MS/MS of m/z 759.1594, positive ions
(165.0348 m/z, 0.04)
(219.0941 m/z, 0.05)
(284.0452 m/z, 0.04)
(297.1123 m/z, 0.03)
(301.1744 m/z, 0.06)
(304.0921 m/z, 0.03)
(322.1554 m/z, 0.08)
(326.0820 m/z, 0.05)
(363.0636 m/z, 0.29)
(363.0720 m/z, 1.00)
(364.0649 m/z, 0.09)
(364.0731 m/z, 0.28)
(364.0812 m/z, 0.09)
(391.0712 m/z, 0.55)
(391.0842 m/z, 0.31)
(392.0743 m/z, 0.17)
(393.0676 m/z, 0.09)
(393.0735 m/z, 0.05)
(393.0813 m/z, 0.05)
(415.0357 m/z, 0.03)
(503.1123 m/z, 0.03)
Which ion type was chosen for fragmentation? [2M+Na]+. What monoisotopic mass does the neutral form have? 368.0856. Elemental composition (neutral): C17H13FN6OS. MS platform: Bruker timsTOF Pro 2. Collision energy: 40 eV. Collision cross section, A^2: 253.7.
